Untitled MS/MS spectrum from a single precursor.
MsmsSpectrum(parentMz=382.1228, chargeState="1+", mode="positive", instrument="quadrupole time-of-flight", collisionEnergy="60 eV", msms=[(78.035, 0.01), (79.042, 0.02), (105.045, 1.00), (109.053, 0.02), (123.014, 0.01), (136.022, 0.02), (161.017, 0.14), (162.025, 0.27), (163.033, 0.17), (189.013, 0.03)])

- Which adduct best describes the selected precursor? [M+H]+
- Molecular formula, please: C20H19N3O3S
- 2D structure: O=C(Nc1ccc(OCC2CCCO2)cc1)c1cnc(-c2ccncc2)s1
